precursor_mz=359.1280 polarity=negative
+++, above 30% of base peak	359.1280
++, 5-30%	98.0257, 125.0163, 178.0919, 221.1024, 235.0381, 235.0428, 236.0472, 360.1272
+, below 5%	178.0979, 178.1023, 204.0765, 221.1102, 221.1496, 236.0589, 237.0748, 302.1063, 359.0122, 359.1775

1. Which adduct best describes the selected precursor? [M-H]-
2. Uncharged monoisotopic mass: 360.1353
3. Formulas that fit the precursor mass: C18H21ClN4O2 (-0.1 ppm), C11H20F4N6OS (-0.7 ppm), C11H21ClN10S (-2.0 ppm), C17H25ClO6 (+3.6 ppm), C10H22ClFN6O5 (+7.9 ppm); 90 CHNOPSFCl formulas within 10 ppm
4. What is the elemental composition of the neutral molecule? C18H21ClN4O2
5. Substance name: N-[2-(3-chlorophenyl)ethyl]-1-methyl-2-(1-methyl-1H-pyrazol-4-yl)-5-oxopyrrolidine-3-carboxamide
6. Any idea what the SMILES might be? CN1C(=O)CC(C(=O)NCCc2cccc(Cl)c2)C1c1cnn(C)c1
7. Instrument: Bruker timsTOF Pro 2
8. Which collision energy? 20 eV
9. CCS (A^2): 185.8
